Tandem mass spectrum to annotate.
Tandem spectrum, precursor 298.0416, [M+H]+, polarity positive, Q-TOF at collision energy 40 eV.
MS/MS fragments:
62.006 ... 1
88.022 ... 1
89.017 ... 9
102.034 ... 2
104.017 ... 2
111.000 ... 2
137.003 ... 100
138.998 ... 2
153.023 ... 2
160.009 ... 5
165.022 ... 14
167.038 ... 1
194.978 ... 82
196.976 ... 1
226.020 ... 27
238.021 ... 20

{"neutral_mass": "297.0339", "precursor_ion": "C12H13ClN3O2S+", "fragments": "238.021 C10H9ClN3S+, 226.020 C9H9ClN3S+, 194.978 C8H4ClN2S+, 160.009 C8H4N2S+", "neutral_losses": "C2H4O2 (acetic acid) to 238.021", "formula": "C12H12ClN3O2S", "rdbe": "8", "groups": "carboxylic acid, aniline nitrogen, benzene ring, aryl chloride", "smiles": "CN(CCC(=O)O)c1nnc(-c2ccccc2Cl)s1", "name": "3-{[5-(2-chlorophenyl)-1,3,4-thiadiazol-2-yl](methyl)amino}propanoic acid"}
